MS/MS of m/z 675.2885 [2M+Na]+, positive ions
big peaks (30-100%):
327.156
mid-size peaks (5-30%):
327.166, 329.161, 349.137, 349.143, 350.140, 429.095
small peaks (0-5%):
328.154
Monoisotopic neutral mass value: 326.1491. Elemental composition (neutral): C16H18N6O2. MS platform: Bruker timsTOF Pro 2. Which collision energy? 20 eV. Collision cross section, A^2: 237.3.
